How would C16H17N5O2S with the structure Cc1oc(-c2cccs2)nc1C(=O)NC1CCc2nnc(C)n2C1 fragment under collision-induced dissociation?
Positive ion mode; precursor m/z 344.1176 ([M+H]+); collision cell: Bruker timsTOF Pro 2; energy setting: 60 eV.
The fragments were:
Abundant [30-100%] at m/z 122.0067 [C6H4NS+].
Less abundant [5-30%] at m/z 94.9959; 136.0877 [C7H10N3+]; 150.0014 [C7H4NOS+]; 164.0173 [C8H6NOS+]; 192.0119 [C9H6NO2S+].
Low abundance [0-5%] at m/z 78.0352 [C5H4N+]; 95.0612 [C5H7N2+]; 97.0646; 110.0722 [C5H8N3+]; 110.9907; 134.0720 [C7H8N3+]; 179.0937 [C8H11N4O+].
CCS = 186.3
